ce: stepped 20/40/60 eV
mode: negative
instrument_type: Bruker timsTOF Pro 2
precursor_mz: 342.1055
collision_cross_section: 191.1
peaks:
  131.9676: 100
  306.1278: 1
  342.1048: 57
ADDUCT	[M-H]-
NEUTRAL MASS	343.1121
FORMULA	C15H22ClN3O2S
FRAGMENTS	131.9676 C4H3ClNS-
SMILES	O=C(Nc1ccsc1Cl)NC1CCN(CC2CCOC2)CC1
